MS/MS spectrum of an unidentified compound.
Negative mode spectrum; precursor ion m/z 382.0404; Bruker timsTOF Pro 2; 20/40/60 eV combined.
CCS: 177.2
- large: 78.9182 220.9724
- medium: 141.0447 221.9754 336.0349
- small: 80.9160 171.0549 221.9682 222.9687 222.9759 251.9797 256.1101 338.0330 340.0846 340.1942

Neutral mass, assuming [M+HCOO]-: 382.0404 - 44.9982 = 337.0422 Da.
The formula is C14H16BrN3O2 (-1.2 ppm, RDBE 8).
What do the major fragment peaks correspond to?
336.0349 C14H15BrN3O2-, loss of formic acid from the adduct (CH2O2)
220.9724 C9H6BrN2-, loss of C6H11NO4
141.0447 C9H5N2-, loss of C6H12BrNO4
78.9182 Br-, loss of C15H17N3O4; bromide
Structure: C(#N)c1ccc(CN2CCOC(C)C2C(N)=O)c(Br)c1 (C14H16BrN3O2).
